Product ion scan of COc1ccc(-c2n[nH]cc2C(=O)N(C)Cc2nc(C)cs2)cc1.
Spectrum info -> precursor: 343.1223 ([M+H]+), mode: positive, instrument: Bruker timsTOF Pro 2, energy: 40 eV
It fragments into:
100.0224 0.12 C4H6NS+ / 112.0224 0.05 C5H6NS+ / 143.0645 0.04 C6H11N2S+ / 146.0610 0.07 / 158.0482 0.03 C9H6N2O+ / 158.0609 0.02 C10H8NO+ / 174.0559 0.15 / 186.0430 0.04 C10H6N2O2+ / 201.0667 1.00 C11H9N2O2+
CCS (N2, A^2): 179.6
